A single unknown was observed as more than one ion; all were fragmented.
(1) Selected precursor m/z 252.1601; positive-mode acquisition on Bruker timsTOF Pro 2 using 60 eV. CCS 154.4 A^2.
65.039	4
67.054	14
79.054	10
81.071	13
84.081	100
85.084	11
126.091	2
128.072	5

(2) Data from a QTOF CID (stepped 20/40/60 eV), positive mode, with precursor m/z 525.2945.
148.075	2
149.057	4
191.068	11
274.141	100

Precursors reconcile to 251.1528 from 252.1601 as [M+H]+, 251.1526 from 525.2945 as [2M+Na]+.
1. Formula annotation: C14H21NO3
2. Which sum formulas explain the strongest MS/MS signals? from the [2M+Na]+ precursor, 274.141 C14H21NNaO3+; 191.068 C9H12NaO3+; 149.057 C7H10NaO2+
3. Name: 2-{1-[2-(cyclopent-2-en-1-yl)acetyl]piperidin-2-yl}acetic acid
4. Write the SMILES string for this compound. O=C(O)CC1CCCCN1C(=O)CC1C=CCC1
